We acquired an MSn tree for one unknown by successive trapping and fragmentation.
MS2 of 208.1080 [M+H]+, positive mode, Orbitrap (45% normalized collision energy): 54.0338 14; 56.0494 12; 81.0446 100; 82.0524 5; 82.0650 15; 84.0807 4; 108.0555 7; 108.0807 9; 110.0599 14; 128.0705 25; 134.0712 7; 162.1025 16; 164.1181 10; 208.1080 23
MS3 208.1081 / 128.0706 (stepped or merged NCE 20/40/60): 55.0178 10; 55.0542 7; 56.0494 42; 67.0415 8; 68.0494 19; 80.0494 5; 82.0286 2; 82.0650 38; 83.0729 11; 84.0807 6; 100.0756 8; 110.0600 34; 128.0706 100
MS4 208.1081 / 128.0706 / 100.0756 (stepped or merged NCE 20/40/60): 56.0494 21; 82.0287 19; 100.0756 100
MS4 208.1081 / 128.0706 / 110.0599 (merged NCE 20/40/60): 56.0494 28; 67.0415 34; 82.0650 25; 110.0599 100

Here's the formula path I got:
C10H14N3O2+, minus C4H4N2 gives C6H10NO2+, minus CO gives C5H10NO+
C10H14N3O2+, minus C4H4N2 gives C6H10NO2+, minus H2O gives C6H8NO+
What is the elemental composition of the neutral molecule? C10H13N3O2. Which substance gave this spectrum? 1-(Pyrazin-2-yl)piperidine-3-carboxylic acid. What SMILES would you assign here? O=C(O)C1CCCN(c2cnccn2)C1.
